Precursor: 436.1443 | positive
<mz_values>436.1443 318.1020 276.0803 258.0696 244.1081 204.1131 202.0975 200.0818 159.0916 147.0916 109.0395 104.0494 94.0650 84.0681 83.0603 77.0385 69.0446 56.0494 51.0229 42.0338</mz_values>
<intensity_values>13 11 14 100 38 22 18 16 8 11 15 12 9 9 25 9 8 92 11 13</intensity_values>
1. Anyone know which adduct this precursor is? [M+H]+
2. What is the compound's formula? C22H21N5O3S
3. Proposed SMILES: Cc1c(NC(=O)CSc2nnc(Cc3ccccc3)o2)c(=O)n(-c2ccccc2)n1C
4. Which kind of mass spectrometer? Orbitrap ID-X, MSn scans merged into one pseudo-MS2
5. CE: merged NCE 20/30/40/60
